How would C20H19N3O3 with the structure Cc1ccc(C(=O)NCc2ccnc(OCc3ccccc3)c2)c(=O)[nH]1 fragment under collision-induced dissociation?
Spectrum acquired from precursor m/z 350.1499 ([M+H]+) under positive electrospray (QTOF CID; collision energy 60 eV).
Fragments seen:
Mass       Abundance
=====================
80.050     6
91.055     100
108.045    11
136.040    24
141.071    3
152.062    3
153.070    5
178.067    3
180.081    4
196.077    3
